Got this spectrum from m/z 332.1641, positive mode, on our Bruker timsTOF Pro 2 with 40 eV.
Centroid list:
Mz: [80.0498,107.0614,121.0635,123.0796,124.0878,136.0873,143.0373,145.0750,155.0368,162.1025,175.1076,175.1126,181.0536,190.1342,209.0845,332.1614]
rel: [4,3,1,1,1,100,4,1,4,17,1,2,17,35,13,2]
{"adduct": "[M+H]+", "neutral_mass": "331.1564", "precursor_ion": "C17H23ClN5+", "fragments": "209.0845 C11H14ClN2+, 190.1342 C11H16N3+, 181.0536 C9H10ClN2+, 162.1025 C9H12N3+, 155.0368 C7H8ClN2+, 143.0373 C6H8ClN2+, 136.0873 C7H10N3+, 80.0498 C5H6N+", "formula": "C17H22ClN5", "rdbe": "9", "groups": "aniline nitrogen; pyridine; piperidine; pyrimidine; aryl chloride", "smiles": "c1nc(CC)cc(N2CCC(Nc3nccc(C)c3Cl)CC2)n1", "name": "3-chloro-N-[1-(6-ethylpyrimidin-4-yl)piperidin-4-yl]-4-methylpyridin-2-amine"}
